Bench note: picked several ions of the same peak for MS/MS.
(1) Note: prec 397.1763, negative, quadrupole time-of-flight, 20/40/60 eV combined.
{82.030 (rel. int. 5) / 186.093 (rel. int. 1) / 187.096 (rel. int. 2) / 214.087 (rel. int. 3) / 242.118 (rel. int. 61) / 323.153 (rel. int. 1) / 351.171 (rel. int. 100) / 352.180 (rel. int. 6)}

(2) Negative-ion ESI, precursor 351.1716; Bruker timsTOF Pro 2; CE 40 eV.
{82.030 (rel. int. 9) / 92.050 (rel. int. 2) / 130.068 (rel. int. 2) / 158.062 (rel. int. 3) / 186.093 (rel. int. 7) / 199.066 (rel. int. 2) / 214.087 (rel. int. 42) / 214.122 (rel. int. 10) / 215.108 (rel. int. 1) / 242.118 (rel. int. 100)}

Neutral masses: 352.1781 from 397.1763 as [M+HCOO]-, 352.1789 from 351.1716 as [M-H]-.
1. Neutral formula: C21H24N2O3
2. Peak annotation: from the [M-H]- precursor, 242.118 C15H16NO2-; 214.122 C14H16NO-; 214.087 C13H12NO2-; 186.093 C12H12NO-; 82.030 C4H4NO-
3. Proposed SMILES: O=C(NCC1(c2ccccc2)CCC1)C1CC(=O)N(Cc2ccco2)C1
